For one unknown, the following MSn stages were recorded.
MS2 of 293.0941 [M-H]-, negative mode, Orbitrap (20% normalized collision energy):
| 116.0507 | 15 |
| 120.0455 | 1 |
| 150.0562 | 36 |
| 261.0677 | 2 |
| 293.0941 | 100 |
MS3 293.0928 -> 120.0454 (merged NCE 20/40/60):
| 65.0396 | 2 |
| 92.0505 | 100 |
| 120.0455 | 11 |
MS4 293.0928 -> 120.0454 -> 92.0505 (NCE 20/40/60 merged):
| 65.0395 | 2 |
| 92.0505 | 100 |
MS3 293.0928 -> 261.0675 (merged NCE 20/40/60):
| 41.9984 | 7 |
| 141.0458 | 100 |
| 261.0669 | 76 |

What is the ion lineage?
C17H13N2O3- -(C10H7NO2)-> C7H6NO- -(CO)-> C6H6N-
C17H13N2O3- -(CH4O)-> C16H9N2O2-
Predicted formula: C17H14N2O3. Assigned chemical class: Benzenoids / Benzene and substituted derivatives. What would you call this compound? Cephalandole B. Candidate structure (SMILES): COC(=O)c1ccccc1NC(=O)c1c[nH]c2ccccc12.
